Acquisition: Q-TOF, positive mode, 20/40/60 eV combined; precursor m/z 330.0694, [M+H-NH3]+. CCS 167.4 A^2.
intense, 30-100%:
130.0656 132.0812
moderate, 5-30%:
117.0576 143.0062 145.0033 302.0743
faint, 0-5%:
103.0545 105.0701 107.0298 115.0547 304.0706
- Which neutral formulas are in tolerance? C9H18ClF2N6O2P (+0.4 ppm), C18H16ClFN2O2 (+0.7 ppm), C10H14N6O8 (+3.9 ppm); 98 CHNOPSFCl formulas within 10 ppm
- Proposed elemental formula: C18H16ClFN2O2
- Proposed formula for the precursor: C18H14ClFNO2+
- What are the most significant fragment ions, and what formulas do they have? 143.0062 C7H5ClF+, 132.0812 C9H10N+, 130.0656 C9H8N+
- how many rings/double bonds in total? 11
- Annotated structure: NC(=O)C1Cc2ccccc2CN1C(=O)Cc1c(F)cccc1Cl
